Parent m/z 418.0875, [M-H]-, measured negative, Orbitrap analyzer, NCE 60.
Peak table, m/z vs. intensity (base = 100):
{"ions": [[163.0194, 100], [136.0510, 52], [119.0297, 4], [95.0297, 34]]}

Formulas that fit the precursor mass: C19H18FN3O5S (-0.8 ppm), C12H23F5NO5PS (-1.7 ppm), C10H23ClF4N5O2PS (+3.1 ppm); 113 CHNOPSFCl formulas within 5 ppm. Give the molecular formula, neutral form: C19H18FN3O5S. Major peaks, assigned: 136.0510 C6H6N3O-, 119.0297 C8H4F-. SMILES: Cc1nn(C2CCS(=O)(=O)C2)c(C)c1NC(=O)c1cc(=O)c2ccc(F)cc2o1.
